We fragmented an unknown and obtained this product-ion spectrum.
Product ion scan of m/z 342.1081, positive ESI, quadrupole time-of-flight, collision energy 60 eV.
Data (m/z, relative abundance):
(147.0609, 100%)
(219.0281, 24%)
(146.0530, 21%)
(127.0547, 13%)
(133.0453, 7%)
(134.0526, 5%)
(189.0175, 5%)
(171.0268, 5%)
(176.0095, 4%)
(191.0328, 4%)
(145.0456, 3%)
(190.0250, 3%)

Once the [M+H]+ adduct is accounted for, M = 342.1081 - 1.0073 = 341.1008 Da.
The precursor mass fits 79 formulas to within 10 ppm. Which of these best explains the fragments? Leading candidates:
C8H17F2N9S2 -2.4 ppm, 100%
C18H16FN3OS +3.0 ppm, 100%
C10H15N9O3S -3.0 ppm, 100%
C10H12FN9O4 +3.5 ppm, 100%
Fragment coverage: C18H16FN3OS equals C8H17F2N9S2. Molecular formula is C18H16FN3OS (+3.0 ppm, RDBE 12).
Subformula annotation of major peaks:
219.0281 C12H8FOS+, loss of C6H9N3
191.0328 C11H8FS+, loss of C7H9N3O
189.0175 C11H6FS+, loss of C7H11N3O
176.0095 C10H5FS+, loss of C8H12N3O
171.0268 C11H7S+, loss of C7H10FN3O
Suggested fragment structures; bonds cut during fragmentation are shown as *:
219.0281 *C(=O)c1cc(-c2ccc(F)cc2)c(C)s1
191.0328 *c1cc(-c2ccc(F)cc2)c(C)s1
189.0175 *c1cc(-c2ccc(F)cc2)c(C)s1
176.0095 *c1cc(-c2ccc(F)cc2)c(*)s1
Spectrum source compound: Cc1sc(C(=O)N(C)Cc2cnccn2)cc1-c1ccc(F)cc1, C18H16FN3OS.
